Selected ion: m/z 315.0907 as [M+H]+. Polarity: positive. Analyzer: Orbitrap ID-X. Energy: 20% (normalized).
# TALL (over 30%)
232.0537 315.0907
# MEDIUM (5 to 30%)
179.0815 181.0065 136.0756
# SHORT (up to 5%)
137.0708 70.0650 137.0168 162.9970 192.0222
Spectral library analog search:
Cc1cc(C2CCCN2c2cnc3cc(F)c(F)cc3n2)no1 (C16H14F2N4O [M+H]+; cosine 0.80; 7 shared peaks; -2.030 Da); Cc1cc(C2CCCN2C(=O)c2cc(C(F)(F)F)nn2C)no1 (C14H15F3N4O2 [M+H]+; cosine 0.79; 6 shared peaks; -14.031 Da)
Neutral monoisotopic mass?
314.0837
Possible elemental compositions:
C7H15F5N4O2S (-0.5 ppm), C15H14N4O2S (-1.0 ppm), C15H20ClO3P (-1.4 ppm), C17H15ClN2O2 (+3.9 ppm); 30 CHNOPSFCl formulas within 5 ppm
So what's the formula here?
C15H14N4O2S
Structure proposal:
Cc1cc(C2CCCN2C(=O)c2nc3cccnc3s2)no1
